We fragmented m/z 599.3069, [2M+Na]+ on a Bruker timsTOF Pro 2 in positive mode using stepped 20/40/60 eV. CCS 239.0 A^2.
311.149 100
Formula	C15H20N4O2
